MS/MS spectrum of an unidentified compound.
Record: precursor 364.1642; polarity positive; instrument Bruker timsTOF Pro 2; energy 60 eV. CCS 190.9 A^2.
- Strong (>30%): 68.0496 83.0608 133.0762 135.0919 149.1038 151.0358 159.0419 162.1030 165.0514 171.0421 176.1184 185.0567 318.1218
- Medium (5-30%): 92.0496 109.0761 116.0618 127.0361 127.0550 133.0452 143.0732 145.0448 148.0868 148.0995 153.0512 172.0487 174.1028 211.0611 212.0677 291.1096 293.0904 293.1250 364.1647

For [M+H]+ the neutral molecule weighs 364.1642 - 1.0073 = 363.1569.
Mass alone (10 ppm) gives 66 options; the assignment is C19H20F3N3O, error +3.0 ppm, RDBE 10.
Assigned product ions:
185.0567 C10H8F3+, loss of C9H13N3O
171.0421 C9H6F3+, loss of C10H15N3O
165.0514 C10H7F2+, loss of C9H14FN3O
162.1030 C9H12N3+, loss of C10H9F3O
135.0919 C8H11N2+, loss of C11H10F3NO
133.0762 C8H9N2+, loss of C11H12F3NO
68.0496 C4H6N+, loss of C15H15F3N2O
Candidate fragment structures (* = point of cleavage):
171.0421 *CC(*)c1ccc(C(F)(F)F)cc1
135.0919 *c1cc(C)nc(C2CC2)n1
133.0762 *c1cc(C)nc(C2CC2)n1
We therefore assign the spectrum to Cc1cc(N2CCOC(c3ccc(C(F)(F)F)cc3)C2)nc(C2CC2)n1, a compound of formula C19H20F3N3O.
